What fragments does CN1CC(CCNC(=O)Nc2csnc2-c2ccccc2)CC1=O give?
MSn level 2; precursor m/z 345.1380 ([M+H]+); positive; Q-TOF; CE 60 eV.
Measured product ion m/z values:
        peak_mz    Relative [%]
        203.028               9
        185.018              43
        177.049              48
        160.022              15
        150.038              12
        145.077               8
        144.069              19
        133.076              22
        132.069             100
        117.058              28
        116.050              14
        112.076              10
        106.066              20
        105.058               8
        104.050              15
         82.066              12
